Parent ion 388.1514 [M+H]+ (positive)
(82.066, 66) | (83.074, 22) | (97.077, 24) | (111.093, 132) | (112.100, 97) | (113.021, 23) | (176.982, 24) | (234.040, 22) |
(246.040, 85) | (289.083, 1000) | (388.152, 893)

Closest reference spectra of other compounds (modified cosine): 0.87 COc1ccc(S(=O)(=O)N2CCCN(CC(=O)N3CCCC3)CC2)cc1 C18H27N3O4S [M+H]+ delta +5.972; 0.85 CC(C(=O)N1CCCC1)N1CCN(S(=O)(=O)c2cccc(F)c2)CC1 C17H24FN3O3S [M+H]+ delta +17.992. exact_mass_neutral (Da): 387.1428. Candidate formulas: C17H23F2N3O3S (+3.4 ppm), C22H26ClNOS (+4.5 ppm), C11H24Cl2FN9O (-6.1 ppm), C15H31FNO3PS2 (-6.7 ppm); 102 CHNOPSFCl formulas within 10 ppm. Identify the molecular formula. C17H23F2N3O3S. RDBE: 7. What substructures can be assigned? amide; tertiary amine; sulfonamide; benzene ring; pyrrolidine; aryl fluoride. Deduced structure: C1CCN(CC(=O)N2CCCC2)CCN1S(=O)(=O)c1cc(F)cc(F)c1. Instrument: Bruker timsTOF Pro 2. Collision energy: stepped 20/40/60 eV.
